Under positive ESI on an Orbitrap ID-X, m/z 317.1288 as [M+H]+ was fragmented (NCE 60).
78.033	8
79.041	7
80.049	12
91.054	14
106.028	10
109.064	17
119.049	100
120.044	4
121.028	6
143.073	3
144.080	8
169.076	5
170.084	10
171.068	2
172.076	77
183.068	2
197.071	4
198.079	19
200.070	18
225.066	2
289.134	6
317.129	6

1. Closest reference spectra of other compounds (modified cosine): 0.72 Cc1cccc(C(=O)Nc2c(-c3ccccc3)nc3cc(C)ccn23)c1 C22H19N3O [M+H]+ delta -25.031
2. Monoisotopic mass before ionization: 316.1212
3. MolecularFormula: C20H16N2O2
4. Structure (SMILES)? Cc1cccc(C(=O)Nc2ccc(C(=O)c3ccncc3)cc2)c1
